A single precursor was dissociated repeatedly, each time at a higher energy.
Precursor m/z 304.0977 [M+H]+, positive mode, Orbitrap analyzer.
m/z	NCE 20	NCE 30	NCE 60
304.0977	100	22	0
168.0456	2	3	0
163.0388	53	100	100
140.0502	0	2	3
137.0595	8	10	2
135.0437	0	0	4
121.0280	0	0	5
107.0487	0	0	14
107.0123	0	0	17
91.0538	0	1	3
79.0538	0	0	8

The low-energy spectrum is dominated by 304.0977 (C16H15FNO4+), the high-energy spectrum by 163.0388 (C9H7O3+).
Fragments: 163.0388 C9H7O3+; 137.0595 C8H9O2+; 107.0487 C7H7O+; 107.0123 C6H3O2+
Formula: C16H14FNO4
Smiles: c1cc(F)c(OC)cc1NC(=O)c1cccc2c1OCCO2
